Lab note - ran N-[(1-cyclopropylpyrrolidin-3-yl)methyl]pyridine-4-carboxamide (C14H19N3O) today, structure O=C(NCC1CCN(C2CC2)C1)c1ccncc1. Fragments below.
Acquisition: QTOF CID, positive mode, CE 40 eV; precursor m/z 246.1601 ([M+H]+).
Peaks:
m/z 68.0496=5%; 70.0656=8%; 78.0341=50%; 80.0499=10%; 82.0655=28%; 96.0813=7%; 106.0295=100%; 108.0452=7%; 110.0970=12%; 119.0607=7%; 122.0973=20%; 124.1128=18%; 135.0562=4%; 159.0924=5%; 175.0863=4%; 246.1603=4%
Collision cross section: 156.9
